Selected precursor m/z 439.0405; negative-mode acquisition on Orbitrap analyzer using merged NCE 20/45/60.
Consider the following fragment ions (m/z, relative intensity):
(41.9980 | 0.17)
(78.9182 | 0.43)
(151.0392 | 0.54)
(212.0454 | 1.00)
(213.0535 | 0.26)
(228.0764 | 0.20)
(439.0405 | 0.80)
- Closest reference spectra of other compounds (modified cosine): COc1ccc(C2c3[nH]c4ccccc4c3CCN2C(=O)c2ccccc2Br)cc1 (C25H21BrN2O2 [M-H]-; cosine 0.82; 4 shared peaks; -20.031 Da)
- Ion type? [M-H]-
- Suggest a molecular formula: C20H17BrN4O3
- Notable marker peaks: 78.9182 = bromide, 41.9980 = cyanate
- Give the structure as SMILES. COc1ccc(C(=O)Nc2nccnc2C(=O)NCc2ccc(Br)cc2)cc1
- Title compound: N-[(4-BROMOPHENYL)METHYL]-3-(4-METHOXYBENZAMIDO)PYRAZINE-2-CARBOXAMIDE
